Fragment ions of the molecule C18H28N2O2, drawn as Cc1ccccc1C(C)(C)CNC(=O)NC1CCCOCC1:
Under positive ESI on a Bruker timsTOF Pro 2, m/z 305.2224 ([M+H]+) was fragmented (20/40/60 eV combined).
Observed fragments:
305.223 23 C18H29N2O2+
164.144 2 C11H18N+
119.050 5
116.107 100 C6H14NO+
105.070 18
99.081 52 C6H11O+
91.054 5 C7H7+
81.070 64 C6H9+
79.054 15 C6H7+
77.039 4 C6H5+
CCS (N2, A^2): 170.1
